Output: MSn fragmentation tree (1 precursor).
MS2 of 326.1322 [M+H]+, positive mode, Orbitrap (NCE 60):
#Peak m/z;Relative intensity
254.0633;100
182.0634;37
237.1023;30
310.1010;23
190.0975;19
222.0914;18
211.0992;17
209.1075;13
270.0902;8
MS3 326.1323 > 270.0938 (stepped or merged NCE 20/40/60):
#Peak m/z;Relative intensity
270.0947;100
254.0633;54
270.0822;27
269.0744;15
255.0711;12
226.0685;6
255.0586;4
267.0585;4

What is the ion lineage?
C18H20N3OS+ -(C2H4N2)-> C16H16NOS+
Identify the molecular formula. C18H19N3OS. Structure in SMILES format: CNc1nc(-c2ccccc2)c(-c2ncc(C)c(OC)c2C)s1.
